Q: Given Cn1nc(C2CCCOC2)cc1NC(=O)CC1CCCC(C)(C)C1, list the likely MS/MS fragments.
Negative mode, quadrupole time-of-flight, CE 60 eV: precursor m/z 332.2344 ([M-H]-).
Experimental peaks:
135.080 4; 148.088 5; 162.068 5; 165.091 100; 178.099 18; 180.115 33; 192.078 16; 332.236 5.
